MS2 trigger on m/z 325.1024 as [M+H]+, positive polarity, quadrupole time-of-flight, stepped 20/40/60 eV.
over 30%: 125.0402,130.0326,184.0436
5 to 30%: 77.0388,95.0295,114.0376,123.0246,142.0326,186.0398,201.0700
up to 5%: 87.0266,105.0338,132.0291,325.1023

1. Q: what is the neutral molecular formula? C15H17FN2O3S
2. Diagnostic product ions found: 77.0388 = phenyl
3. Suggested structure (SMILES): Cc1sc(=O)n(CCC(=O)NCc2ccc(O)c(F)c2)c1C
